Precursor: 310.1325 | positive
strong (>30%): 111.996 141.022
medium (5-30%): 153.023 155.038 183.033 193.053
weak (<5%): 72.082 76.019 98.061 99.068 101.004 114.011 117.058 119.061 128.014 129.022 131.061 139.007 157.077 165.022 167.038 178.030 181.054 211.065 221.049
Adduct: [M+H]+
Neutral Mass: 309.1244
Candidate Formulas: C12H21ClFN3O3 (-1.0 ppm), C13H19N5O2S (-2.3 ppm), C15H20ClN3O2 (+2.6 ppm), C12H24ClN3O2S (-8.3 ppm), C12H20FNO7 (+9.2 ppm); 33 CHNOPSFCl formulas within 10 ppm
Formula: C15H20ClN3O2
Fragments: 155.038 C7H8ClN2+, 141.022 C6H6ClN2+, 111.996 C5H3ClN+
Smiles: O=C(N1CCCC1)C1(O)CCCN(c2ccc(Cl)cn2)C1
Instrument: Bruker timsTOF Pro 2
Collision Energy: 60 eV
Ccs: 169.0
